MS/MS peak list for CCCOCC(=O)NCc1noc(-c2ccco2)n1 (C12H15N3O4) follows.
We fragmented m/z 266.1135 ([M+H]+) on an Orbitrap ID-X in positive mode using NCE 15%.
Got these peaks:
strong (>30%): 44.049 95.013 178.061 266.113
medium (5-30%): 81.033 130.086 160.050 206.056
